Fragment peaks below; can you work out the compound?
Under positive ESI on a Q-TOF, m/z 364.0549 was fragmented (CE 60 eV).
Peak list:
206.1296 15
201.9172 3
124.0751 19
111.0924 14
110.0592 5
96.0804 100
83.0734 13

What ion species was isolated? [M+H]+. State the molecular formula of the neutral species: C17H18BrNO3. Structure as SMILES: Cc1occc1C(=O)NC1(c2ccc(Br)cc2)CCOCC1. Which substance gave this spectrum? N-[4-(4-bromophenyl)oxan-4-yl]-2-methylfuran-3-carboxamide.
